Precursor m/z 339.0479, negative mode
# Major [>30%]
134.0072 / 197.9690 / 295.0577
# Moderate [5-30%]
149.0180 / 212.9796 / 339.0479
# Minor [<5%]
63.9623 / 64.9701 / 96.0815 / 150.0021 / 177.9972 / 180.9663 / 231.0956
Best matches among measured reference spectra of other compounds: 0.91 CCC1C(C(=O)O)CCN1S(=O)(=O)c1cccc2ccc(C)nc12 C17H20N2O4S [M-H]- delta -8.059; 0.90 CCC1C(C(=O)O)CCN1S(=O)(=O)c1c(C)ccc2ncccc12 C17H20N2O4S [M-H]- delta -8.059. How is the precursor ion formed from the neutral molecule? [M-H]-. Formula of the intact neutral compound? C14H16N2O4S2. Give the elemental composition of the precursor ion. C14H15N2O4S2-. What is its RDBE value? 8. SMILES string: CCC1C(C(=O)O)CCN1S(=O)(=O)c1cnc2ccsc2c1. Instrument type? Orbitrap ID-X. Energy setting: merged NCE 20/30/45/60.
